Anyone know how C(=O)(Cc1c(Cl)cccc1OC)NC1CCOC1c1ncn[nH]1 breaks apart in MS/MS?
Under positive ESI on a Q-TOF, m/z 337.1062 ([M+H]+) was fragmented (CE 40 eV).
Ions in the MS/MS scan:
84.0560	4	C3H6N3+
86.0603	4	C4H8NO+
91.0543	4	C7H7+
100.0509	3	C3H6N3O+
110.0720	14	C5H8N3+
119.0493	2	C8H7O+
125.0158	55	C7H6Cl+
125.0827	24	C5H9N4+
127.0317	14	C7H8Cl+
127.0623	2	C4H7N4O+
137.0829	68	C6H9N4+
138.0666	9	C6H8N3O+
155.0265	100	C8H8ClO+
155.0936	52	C6H11N4O+
Collision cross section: 168.4
